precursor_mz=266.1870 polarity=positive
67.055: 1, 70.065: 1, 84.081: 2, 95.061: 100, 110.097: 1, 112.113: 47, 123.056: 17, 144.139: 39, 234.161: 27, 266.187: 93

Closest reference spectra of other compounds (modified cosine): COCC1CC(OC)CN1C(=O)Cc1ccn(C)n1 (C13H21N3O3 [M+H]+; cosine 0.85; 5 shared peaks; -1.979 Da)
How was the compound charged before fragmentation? [M+H]+
Monoisotopic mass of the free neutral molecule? 265.1790
Possible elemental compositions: C7H23N9S (0.0 ppm), C11H24FN3O3 (-1.7 ppm), C14H23N3O2 (+2.6 ppm); 7 CHNOPSFCl formulas within 10 ppm
Elemental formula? C14H23N3O2
For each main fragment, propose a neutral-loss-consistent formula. 234.161 C13H20N3O+; 144.139 C8H18NO+; 123.056 C6H7N2O+; 112.113 C7H14N+; 95.061 C5H7N2+
Determine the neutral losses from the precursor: CH4O (methanol) to 234.161
Double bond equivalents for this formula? 5
Can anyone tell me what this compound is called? 1-[3-(methoxymethyl)azepan-1-yl]-2-(5-methyl-1H-pyrazol-3-yl)ethan-1-one
2D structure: O=C(Cc1cc(C)[nH]n1)N1CCCCC(COC)C1
Which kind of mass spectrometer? Bruker timsTOF Pro 2
Energy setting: 20/40/60 eV combined
CCS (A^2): 161.5
